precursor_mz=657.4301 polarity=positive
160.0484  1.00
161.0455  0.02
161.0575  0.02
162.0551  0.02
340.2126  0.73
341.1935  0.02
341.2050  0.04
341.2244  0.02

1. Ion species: [2M+Na]+
2. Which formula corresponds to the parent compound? C17H27N5O
3. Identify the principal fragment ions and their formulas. 160.0484 C6H7N3NaO+
4. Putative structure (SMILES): Cn1ccnc1CNC(=O)N1CCN(C2CC3CCC2C3)CC1
5. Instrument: Bruker timsTOF Pro 2
6. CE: 60 eV
7. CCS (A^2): 274.7
